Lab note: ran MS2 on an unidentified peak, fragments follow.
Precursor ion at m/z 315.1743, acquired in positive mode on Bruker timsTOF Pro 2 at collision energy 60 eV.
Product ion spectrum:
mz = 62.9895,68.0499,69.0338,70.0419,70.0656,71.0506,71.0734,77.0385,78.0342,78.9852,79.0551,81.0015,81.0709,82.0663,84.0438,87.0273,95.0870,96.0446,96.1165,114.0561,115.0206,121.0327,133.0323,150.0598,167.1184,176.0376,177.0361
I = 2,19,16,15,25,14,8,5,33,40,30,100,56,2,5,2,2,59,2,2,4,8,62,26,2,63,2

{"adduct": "[M+H]+", "formula": "C15H26N2O3S", "groups": "sulfone, urea, pyrrolidine", "smiles": "CS(=O)(=O)C1CCN(C(=O)NCCC2=CCCCCC2)C1"}
